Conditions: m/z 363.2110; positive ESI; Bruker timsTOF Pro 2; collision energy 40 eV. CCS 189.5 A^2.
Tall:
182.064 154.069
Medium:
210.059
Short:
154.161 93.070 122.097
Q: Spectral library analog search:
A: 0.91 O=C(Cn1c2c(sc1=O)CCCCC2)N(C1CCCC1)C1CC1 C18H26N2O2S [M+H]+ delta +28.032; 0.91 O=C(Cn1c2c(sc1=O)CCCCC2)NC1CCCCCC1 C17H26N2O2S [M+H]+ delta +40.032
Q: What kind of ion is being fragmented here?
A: [M+H]+
Q: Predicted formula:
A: C20H30N2O2S
Q: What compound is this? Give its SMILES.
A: CC1CCC(N(C(=O)Cn2c3c(sc2=O)CCCCC3)C2CC2)CC1
